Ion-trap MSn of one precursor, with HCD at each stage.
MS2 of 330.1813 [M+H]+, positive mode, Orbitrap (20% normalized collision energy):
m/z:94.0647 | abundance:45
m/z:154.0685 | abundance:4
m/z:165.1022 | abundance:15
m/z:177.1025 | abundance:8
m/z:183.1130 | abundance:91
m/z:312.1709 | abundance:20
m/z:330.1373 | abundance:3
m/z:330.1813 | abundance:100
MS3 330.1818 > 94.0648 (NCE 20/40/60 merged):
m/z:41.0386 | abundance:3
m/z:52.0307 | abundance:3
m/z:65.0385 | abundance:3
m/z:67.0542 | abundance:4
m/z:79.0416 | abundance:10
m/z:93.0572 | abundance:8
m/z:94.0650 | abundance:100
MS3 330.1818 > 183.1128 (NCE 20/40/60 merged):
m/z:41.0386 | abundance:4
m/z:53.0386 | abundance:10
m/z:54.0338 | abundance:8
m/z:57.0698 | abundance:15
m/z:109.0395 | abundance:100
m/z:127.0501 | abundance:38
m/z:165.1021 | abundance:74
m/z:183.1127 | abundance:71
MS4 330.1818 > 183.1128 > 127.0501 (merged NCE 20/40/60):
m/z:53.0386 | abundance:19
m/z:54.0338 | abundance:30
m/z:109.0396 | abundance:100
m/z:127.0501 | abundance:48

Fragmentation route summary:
C18H24N3O3+ -(C12H16N2O3)-> C6H8N+
C18H24N3O3+ -(C9H9NO)-> C9H15N2O2+ -(C4H8)-> C5H7N2O2+
{"formula": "C18H23N3O3", "smiles": "Cc1noc(C)c1CC(=O)N1CCC(O)(Cc2ccncc2)CC1"}
